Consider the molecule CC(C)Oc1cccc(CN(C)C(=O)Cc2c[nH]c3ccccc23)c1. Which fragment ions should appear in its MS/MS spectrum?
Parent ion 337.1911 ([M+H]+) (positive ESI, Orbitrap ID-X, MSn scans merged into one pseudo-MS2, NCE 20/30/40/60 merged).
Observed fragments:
high, 30-100%: 107.0489 [C7H7O+], 236.1070, 149.0960 [C10H13O+], 95.0490 [C6H7O+]
mid, 5-30%: 295.1444 [C18H19N2O2+], 130.0649 [C9H8N+], 79.0541 [C6H7+], 337.1910 [C21H25N2O2+], 77.0385 [C6H5+], 51.0229, 278.1541, 142.0650 [C10H8N+], 115.0541 [C9H7+], 55.0178 [C3H3O+], 221.0836, 220.0757
